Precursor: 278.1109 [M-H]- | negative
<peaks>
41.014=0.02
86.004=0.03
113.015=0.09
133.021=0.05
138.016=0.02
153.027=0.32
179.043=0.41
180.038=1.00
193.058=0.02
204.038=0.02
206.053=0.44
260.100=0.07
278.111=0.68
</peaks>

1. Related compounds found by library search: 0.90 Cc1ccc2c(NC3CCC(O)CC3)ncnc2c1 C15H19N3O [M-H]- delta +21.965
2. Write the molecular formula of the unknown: C14H15F2N3O
3. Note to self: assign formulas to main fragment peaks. 206.053 C10H6F2N3-; 180.038 C8H4F2N3-; 179.043 C9H5F2N2-
4. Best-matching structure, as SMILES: OC1CCC(Nc2cnc3cc(F)c(F)cc3n2)CC1
5. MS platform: Orbitrap ID-X, MSn scans merged into one pseudo-MS2
6. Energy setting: NCE 20/40/45/60 merged
